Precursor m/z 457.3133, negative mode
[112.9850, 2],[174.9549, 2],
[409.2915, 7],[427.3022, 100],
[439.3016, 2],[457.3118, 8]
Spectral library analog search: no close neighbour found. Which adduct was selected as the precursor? [M-H]-. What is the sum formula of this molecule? C21H42N6O5. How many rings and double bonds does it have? 4. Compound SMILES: CC(C)CC(N)C(=O)NC(CO)C(=O)NC(CCCCN)C(=O)NC(CC(C)C)C(N)=O. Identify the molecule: LSKL, Inhibitor of Thrombospondin (TSP-1). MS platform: Orbitrap ID-X. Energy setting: NCE 20%.
